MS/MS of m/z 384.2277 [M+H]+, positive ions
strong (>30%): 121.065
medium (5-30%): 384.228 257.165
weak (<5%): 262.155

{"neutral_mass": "383.2209", "formula": "C22H29N3O3", "fragments": "121.065 C8H9O+", "rdbe": "10", "smiles": "COc1ccccc1CN(CC1CCCO1)C(=O)c1c2c(nn1C)CCCC2", "instrument": "Orbitrap ID-X", "collision_energy": "20% (normalized)"}
